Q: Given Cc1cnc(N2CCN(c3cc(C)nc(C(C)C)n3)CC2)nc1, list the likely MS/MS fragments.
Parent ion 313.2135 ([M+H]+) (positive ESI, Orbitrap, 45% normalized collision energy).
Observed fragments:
162.1025	999	C9H12N3+
178.1339	436	C10H16N3+
313.2134	131	C17H25N6+
136.0869	113	C7H10N3+
151.1229	37
163.0976	34	C8H11N4+
147.0790	30	C8H9N3+
163.1107	23	C9H13N3+
